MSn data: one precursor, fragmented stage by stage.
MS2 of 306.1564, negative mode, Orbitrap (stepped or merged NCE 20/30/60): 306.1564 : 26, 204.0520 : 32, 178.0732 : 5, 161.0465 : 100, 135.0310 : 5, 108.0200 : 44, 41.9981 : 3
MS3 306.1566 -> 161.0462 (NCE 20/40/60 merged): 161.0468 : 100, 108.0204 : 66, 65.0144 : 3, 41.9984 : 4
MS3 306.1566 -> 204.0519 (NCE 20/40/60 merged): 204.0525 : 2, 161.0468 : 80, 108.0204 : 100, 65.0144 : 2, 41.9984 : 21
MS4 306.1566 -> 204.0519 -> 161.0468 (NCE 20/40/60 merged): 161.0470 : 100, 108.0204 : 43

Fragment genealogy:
C14H20N5O3- -(C7H15NO2)-> C7H5N4O-
C14H20N5O3- -(C6H14O)-> C8H6N5O2- -(CHNO)-> C7H5N4O-
ADDUCT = [M-H]-
FORMULA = C14H21N5O3
SMILES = CC(C)CC(C)OC(=O)NC(C)c1nnc2c(=O)[nH]ccn12
